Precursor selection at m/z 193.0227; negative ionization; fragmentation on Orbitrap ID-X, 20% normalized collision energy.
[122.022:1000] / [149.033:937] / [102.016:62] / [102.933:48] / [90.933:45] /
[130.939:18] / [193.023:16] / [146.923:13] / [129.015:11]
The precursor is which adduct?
[M-H]-
Exact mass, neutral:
194.0303
Molecular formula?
C6H5F3N2O2
Which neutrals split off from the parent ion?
CO2 (carbon dioxide) to 149.033
Name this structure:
1-Methyl-4-(trifluoromethyl)-1H-pyrazole-5-carboxylic acid
Top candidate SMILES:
OC(=O)c1c(C(F)(F)F)cnn1C
